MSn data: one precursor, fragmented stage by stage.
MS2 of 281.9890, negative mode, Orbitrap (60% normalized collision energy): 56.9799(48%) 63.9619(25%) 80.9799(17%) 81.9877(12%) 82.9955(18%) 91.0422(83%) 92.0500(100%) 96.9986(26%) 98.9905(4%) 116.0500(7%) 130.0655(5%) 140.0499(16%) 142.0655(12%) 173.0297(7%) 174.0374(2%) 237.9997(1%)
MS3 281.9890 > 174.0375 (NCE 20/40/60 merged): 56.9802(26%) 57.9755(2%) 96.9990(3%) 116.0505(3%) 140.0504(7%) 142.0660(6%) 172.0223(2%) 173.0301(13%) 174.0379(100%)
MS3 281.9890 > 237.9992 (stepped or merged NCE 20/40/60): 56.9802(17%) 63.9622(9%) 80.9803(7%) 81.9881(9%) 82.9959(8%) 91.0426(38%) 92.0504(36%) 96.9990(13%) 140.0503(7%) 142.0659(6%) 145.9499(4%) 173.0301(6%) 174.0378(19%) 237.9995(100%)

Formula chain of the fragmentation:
C11H8NO4S2- -(CO2)-> C10H8NO2S2-
Question: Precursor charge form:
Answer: [M-H]-
Question: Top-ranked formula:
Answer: C11H9NO4S2
Question: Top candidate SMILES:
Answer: O=C(O)c1cc(S(=O)(=O)Nc2ccccc2)cs1
